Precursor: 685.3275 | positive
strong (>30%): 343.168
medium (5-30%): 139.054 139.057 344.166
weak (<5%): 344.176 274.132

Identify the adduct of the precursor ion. [2M+H]+. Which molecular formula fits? C17H19FN6O. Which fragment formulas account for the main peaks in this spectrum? 343.168 C17H20FN6O+. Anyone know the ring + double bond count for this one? 11. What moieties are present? methoxy; tertiary amine; benzene ring; piperazine; aryl fluoride. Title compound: 1-[(5-fluoro-2-methoxyphenyl)methyl]-4-{[1,2,4]triazolo[4,3-b]pyridazin-6-yl}piperazine. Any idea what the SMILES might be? COc1ccc(F)cc1CN1CCN(c2ccc3nncn3n2)CC1. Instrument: Bruker timsTOF Pro 2. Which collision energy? 20/40/60 eV combined.
